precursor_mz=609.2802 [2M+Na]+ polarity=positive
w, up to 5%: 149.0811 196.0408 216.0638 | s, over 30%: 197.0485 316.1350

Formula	C16H23NO2S
Fragments	316.1350 C16H23NNaO2S+, 197.0485 C7H12NNaO2S+
Smiles	C(=O)(CS(=O)Cc1cc(C)ccc1C)NC1CCCC1
Instrument	Bruker timsTOF Pro 2
Collision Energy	40 eV
Ccs	256.3
